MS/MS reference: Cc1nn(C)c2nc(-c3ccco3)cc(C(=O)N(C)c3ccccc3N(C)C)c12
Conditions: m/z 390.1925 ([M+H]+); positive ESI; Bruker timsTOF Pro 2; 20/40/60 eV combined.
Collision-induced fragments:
(81.0341 25)
(116.0501 35)
(142.0553 30)
(143.0610 41)
(144.0512 26)
(158.0713 23)
(169.0647 43)
(170.0690 26)
(183.0768 35)
(184.0866 91)
(185.0816 25)
(197.0595 24)
(212.0832 1000)
(214.0983 43)
(240.0779 551)
(390.1941 935)
CCS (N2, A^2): 197.6
